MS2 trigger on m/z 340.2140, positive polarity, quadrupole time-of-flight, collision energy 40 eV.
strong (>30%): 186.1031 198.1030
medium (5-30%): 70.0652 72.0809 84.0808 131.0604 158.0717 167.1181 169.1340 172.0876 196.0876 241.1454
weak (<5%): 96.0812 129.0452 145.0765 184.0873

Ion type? [M+H]+
What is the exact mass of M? 339.2059
Which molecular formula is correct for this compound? C19H25N5O
Characteristic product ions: 70.0652 = pyrrolinium (proline/pyrrolidine immonium)
Double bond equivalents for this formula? 10
Q: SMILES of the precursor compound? O=C(CN1CCCN(c2cnc3ccccc3n2)CC1)N1CCCC1
